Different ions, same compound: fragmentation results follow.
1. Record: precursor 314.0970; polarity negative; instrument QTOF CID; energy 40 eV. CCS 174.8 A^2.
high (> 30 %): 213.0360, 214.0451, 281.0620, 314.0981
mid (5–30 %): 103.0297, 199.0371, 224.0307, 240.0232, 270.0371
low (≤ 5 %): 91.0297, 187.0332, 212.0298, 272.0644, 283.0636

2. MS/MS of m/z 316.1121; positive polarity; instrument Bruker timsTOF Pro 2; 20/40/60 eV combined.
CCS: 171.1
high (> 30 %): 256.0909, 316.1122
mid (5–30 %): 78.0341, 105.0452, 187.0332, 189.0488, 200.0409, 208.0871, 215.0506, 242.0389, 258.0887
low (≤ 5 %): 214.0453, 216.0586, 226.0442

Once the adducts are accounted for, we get 315.1043 from 314.0970 as [M-H]-, 315.1048 from 316.1121 as [M+H]+.
FORMULA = C16H17N3O2S
FRAGMENTS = from the [M+H]+ precursor, 256.0909 C14H14N3S+, 242.0389 C12H8N3OS+, 226.0442 C12H8N3S+, 216.0586 C11H10N3S+, 200.0409 C11H8N2S+
SMILES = CCC(OC)C(=O)Nc1c(-c2cccs2)nc2ccccn12
